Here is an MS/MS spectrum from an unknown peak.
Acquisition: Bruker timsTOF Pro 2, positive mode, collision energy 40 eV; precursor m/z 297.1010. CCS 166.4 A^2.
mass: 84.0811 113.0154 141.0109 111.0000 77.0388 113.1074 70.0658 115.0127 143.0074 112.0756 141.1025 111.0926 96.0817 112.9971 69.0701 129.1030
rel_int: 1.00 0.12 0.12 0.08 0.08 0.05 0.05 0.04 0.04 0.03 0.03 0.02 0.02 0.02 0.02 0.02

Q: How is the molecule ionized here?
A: [M+H]+
Q: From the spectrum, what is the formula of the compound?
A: C14H17ClN2O3
Q: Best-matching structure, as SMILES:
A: O=C(COc1ccccc1Cl)NC1CCCCNC1=O
